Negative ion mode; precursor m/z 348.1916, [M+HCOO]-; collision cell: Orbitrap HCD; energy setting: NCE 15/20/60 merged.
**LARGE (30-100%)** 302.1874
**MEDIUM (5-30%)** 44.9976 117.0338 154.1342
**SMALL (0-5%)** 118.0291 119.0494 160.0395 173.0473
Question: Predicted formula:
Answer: C17H25N3O2
Question: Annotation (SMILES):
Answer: CN(C)CCCNCCCNc1cc(=O)oc2ccccc12
